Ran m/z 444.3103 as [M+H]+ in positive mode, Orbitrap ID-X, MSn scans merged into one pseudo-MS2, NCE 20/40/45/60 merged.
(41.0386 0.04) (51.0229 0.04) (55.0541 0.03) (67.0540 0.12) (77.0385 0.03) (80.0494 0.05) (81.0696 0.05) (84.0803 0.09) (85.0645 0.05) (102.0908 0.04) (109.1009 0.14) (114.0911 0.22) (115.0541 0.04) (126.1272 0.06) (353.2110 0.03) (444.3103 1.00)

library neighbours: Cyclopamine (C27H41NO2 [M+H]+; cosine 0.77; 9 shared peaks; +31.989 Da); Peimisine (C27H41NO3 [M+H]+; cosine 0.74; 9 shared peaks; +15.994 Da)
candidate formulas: C21H42N5O3P (+1.1 ppm), C27H41NO4 (-1.2 ppm), C19H43ClFN5O3 (-1.9 ppm), C24H42FNO5 (-3.8 ppm), C23H37N7O2 (+4.9 ppm); 19 CHNOPSFCl formulas within 5 ppm
formula: C27H41NO4
class: Steroids and steroid derivatives
smiles: CC1=C2C(O)C3C(CC(=O)C4CC(O)CCC43C)C2CCC12OC1CC(C)CNC1C2C
name: Yibeissine
